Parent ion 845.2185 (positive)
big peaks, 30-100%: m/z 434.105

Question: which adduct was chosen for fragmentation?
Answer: [2M+Na]+
Question: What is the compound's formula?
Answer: C22H21NO5S
Question: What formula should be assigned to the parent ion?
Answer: C44H42N2NaO10S2+
Question: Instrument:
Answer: Bruker timsTOF Pro 2
Question: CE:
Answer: 40 eV
Question: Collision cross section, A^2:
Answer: 287.9
